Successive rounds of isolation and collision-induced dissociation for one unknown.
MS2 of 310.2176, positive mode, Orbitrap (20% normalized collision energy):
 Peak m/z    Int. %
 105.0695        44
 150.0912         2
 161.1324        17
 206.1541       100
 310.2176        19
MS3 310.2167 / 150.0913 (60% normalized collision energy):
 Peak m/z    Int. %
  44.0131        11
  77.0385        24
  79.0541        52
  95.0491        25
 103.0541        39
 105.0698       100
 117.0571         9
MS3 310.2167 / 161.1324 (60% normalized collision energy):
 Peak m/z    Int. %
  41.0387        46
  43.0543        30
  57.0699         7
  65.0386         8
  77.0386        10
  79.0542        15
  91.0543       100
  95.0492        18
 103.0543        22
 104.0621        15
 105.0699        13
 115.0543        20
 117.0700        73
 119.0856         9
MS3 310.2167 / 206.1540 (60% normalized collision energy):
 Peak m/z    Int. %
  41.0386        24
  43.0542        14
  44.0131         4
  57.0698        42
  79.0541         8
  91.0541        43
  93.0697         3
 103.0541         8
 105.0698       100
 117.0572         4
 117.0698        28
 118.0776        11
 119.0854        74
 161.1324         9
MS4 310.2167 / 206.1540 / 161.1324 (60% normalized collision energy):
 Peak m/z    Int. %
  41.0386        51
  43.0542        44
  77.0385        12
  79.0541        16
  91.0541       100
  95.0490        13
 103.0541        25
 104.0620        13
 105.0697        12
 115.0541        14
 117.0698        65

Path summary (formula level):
C21H28NO+, minus C12H16 gives C9H12NO+
C21H28NO+, minus C9H11NO gives C12H17+
C21H28NO+, minus C8H8 gives C13H20NO+, minus CH3NO gives C12H17+
ADDUCT: [M+H]+
FORMULA: C21H27NO
SMILES: c1cccc(C(C)NC(=O)C(C)c2ccc(CC(C)C)cc2)c1
